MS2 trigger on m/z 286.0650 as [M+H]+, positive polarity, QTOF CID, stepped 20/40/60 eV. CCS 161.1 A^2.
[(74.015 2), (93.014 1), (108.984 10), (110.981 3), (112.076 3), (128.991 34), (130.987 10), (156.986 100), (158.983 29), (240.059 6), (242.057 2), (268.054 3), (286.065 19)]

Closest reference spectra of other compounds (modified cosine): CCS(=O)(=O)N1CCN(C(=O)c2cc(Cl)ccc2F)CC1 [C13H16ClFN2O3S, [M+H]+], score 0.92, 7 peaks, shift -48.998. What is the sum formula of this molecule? C13H13ClFNO3. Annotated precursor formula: C13H14ClFNO3+. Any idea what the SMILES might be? O=C(O)C1CCN(C(=O)c2ccc(Cl)cc2F)CC1.
